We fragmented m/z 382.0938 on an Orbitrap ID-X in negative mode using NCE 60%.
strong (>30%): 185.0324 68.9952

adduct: [M+Cl]-
formula: C18H16F3N3O
smiles: Cc1cc(C)cc(NC(=O)Cn2c(C(F)(F)F)nc3ccccc32)c1
name: N-(3,5-dimethylphenyl)-2-[2-(trifluoromethyl)-1H-benzimidazol-1-yl]acetamide
